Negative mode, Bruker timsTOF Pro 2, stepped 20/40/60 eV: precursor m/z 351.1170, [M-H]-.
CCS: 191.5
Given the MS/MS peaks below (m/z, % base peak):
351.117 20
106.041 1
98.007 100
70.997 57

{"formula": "C20H20N2O2S", "name": "N-{2-[4-(benzyloxy)phenyl]ethyl}-4-methyl-1,3-thiazole-5-carboxamide", "smiles": "Cc1ncsc1C(=O)NCCc1ccc(OCc2ccccc2)cc1"}
